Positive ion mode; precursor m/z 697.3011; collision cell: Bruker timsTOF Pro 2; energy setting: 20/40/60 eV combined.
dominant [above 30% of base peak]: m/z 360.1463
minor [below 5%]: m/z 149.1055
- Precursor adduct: [2M+Na]+
- Chemical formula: C17H24ClN3O2
- Structure, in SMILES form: COCC(NC(=O)N1CCN2CCCC2C1)c1ccc(Cl)cc1
